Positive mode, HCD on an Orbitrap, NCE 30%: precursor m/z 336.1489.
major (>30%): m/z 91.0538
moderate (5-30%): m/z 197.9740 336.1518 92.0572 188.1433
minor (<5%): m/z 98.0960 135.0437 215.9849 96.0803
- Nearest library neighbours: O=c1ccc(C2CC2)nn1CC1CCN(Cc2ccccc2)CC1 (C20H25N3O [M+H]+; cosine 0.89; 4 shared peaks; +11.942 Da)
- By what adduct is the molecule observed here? [M+NH4]+
- Provide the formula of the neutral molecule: C15H18N4O2S
- Which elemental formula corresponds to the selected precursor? C15H22N5O2S+
